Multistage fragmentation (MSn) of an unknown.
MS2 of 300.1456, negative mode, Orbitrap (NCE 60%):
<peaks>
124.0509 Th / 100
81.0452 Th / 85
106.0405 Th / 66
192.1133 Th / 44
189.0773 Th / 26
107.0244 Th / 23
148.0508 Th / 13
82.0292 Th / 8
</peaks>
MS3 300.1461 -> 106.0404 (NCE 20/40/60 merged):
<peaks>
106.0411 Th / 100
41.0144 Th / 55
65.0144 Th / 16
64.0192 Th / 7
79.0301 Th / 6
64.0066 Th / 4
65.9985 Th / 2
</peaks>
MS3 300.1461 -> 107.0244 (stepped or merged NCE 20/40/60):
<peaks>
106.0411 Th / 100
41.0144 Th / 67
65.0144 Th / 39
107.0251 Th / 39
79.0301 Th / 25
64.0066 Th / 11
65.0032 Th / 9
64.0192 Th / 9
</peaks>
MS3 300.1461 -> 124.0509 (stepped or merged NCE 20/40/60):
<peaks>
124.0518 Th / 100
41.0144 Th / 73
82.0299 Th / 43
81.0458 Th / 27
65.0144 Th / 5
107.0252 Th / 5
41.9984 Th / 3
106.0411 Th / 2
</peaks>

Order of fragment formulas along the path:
C15H18N5O2- -(C10H14N2O2)-> C5H4N3-
C15H18N5O2- -(C10H15N3O)-> C5H3N2O-
C15H18N5O2- -(C10H12N2O)-> C5H6N3O-
Adduct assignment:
[M-H]-
Which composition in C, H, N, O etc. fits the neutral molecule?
C15H19N5O2
Predicted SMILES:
c1(C)c(C(=O)NC2CCCC2)cnn1-c1nc(=O)cc(C)[nH]1
